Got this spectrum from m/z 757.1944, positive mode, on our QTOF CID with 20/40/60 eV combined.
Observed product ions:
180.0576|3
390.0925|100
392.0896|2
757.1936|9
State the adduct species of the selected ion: [2M+Na]+. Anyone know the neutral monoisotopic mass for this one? 367.1024. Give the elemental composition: C16H21N3O3S2. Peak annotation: 180.0576 C6H11N3NaS+. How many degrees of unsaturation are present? 8. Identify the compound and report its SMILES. CC1(C)Cc2cccc(S(=O)(=O)Nc3nnc(C(C)(C)C)s3)c2O1.
